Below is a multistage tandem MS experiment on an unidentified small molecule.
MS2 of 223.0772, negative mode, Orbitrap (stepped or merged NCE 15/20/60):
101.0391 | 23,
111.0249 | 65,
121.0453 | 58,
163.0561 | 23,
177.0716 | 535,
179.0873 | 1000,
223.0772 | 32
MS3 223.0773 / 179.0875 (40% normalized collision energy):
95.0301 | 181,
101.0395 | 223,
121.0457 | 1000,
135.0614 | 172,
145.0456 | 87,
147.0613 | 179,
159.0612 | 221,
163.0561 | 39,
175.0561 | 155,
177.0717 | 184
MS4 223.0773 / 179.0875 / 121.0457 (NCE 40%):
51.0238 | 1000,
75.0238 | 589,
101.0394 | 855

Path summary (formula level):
C12H12FO3-, minus CO2 gives C11H12FO-, minus C3H6O gives C8H6F-
How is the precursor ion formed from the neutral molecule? [M-H]-. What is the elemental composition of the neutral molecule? C12H13FO3. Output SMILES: O=C(O)C1(c2cccc(F)c2)CCOCC1.
